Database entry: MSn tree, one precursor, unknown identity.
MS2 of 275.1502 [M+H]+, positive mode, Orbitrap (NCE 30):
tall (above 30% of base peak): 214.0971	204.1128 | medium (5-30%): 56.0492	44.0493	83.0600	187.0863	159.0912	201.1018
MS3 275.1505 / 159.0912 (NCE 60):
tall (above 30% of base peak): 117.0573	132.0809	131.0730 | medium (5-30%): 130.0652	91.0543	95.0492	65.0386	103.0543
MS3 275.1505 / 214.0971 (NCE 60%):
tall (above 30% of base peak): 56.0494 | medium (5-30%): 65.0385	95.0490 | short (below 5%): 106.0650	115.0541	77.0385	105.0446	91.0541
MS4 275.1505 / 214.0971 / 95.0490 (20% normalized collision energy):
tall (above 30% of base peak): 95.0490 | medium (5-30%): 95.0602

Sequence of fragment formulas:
C14H19N4O2+, minus C4H8N2O2 gives C10H11N2+
C14H19N4O2+, minus C2H7NO gives C12H12N3O+
FORMULA	C14H18N4O2
SMILES	CNCC(=O)Nc1c(C)n(C)n(-c2ccccc2)c1=O
